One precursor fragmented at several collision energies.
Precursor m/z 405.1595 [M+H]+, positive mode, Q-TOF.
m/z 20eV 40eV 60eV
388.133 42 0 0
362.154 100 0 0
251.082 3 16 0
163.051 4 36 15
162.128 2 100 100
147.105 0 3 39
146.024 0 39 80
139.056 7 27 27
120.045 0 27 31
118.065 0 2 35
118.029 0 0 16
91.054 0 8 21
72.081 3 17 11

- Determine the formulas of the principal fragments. 388.133 C19H22N3O4S+; 362.154 C18H24N3O3S+; 251.082 C15H11N2O2+; 163.051 C8H7N2O2+; 146.024 C8H4NO2+; 120.045 C7H6NO+; 118.065 C8H8N+; 118.029 C7H4NO+
- So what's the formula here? C19H24N4O4S
- Library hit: 3-(carbamoylamino)-N-{[4-(diethylsulfamoyl)phenyl]methyl}benzamide
- Write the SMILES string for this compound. C(NC(=O)c1cccc(NC(N)=O)c1)c1ccc(S(=O)(=O)N(CC)CC)cc1
